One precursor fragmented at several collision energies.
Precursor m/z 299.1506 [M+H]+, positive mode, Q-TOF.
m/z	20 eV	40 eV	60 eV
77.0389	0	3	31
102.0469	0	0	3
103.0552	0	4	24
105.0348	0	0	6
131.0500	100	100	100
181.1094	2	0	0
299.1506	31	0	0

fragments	131.0500 C9H7O+, 103.0552 C8H7+, 77.0389 C6H5+
formula	C16H18N4O2
smiles	c1ccc2oc(CN3CCOC(c4nncn4C)C3)cc2c1
